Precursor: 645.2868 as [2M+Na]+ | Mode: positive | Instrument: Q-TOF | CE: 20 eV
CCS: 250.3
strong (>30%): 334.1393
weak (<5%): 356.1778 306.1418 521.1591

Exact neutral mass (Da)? 311.1495. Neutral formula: C15H17N7O. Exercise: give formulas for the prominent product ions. 334.1393 C15H17N7NaO+. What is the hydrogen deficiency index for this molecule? 11.
